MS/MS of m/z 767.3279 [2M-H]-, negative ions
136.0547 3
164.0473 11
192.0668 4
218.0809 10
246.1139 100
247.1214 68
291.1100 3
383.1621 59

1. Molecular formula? C21H24N2O5
2. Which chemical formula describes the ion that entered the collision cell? C42H47N4O10-
3. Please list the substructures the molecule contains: carboxylic acid, amide, benzene ring, pyridine, piperidine
4. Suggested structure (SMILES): CCOc1cc(C(=O)N2CCC(C(=O)O)CC2)ccc1OCc1cccnc1
5. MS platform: Bruker timsTOF Pro 2
6. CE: 60 eV
7. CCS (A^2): 273.0
